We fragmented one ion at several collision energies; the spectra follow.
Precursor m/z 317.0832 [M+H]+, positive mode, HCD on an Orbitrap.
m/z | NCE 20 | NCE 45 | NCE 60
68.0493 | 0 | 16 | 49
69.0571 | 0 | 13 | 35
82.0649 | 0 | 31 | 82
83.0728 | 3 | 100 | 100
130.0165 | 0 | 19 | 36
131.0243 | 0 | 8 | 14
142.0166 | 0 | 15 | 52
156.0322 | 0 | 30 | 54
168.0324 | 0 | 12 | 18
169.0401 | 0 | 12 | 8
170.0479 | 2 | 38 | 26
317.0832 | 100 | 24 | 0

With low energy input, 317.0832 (C12H18ClN4O2S+) is the prominent product ion; with high energy input, 83.0728 (C5H9N+) is.
What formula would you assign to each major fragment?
170.0479 C7H9ClN3+, 168.0324 C7H7ClN3+, 156.0322 C6H7ClN3+, 142.0166 C5H5ClN3+, 130.0165 C4H5ClN3+, 83.0728 C5H9N+, 82.0649 C5H8N+, 69.0571 C4H7N+
Molecular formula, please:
C12H17ClN4O2S
Structure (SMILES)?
O=S(=O)(C1CC1)N1CCCN(c2ncc(Cl)cn2)CC1
